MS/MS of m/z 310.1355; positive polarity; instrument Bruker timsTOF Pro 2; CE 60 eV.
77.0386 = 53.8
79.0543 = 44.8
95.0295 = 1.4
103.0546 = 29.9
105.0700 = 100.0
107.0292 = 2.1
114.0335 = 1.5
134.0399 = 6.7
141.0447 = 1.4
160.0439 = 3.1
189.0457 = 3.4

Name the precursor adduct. [M+H]+. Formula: C18H16FN3O. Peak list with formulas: 105.0700 C8H9+; 79.0543 C6H7+; 77.0386 C6H5+. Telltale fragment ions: 77.0386 = phenyl. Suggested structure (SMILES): N(Cc1cccc(C)c1)C(=O)c1ccn(-c2ccccc2F)n1.
